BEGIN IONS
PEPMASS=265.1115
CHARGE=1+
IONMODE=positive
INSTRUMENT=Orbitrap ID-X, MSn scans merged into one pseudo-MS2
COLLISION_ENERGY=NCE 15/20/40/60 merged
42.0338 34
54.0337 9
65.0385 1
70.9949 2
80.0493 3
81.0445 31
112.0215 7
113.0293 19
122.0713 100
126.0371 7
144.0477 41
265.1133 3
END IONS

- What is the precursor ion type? [M]+
- What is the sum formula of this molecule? C12H17N4OS+
- Assign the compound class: Pyrimidines and pyrimidine derivatives
- Natural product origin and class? Alkaloids > Nicotinic acid alkaloids
- Structural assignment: Cc1ncc(C[n+]2csc(CCO)c2C)c(N)n1
- State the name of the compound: thiamine
- Organisms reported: Escherichia coli, Homo sapiens, Trigonella foenum-graecum, among others
